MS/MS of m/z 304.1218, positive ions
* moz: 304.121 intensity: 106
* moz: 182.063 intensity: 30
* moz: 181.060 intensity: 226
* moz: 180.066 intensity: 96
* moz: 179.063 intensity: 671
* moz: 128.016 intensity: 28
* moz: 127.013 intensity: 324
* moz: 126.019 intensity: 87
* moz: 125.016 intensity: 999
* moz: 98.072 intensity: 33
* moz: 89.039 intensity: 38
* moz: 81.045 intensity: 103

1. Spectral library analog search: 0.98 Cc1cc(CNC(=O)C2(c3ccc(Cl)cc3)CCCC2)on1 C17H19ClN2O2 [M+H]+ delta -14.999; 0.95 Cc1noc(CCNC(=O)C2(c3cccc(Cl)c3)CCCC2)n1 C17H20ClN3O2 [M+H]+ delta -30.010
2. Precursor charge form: [M+H]+
3. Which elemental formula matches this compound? C16H18ClN3O
4. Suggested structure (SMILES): O=C(NCc1cc[nH]n1)C1(c2ccc(Cl)cc2)CCCC1
5. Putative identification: 1-(4-chlorophenyl)-N-[(1H-pyrazol-3-yl)methyl]cyclopentane-1-carboxamide
6. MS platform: Bruker timsTOF Pro 2
7. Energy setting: stepped 20/40/60 eV
8. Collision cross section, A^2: 174.1
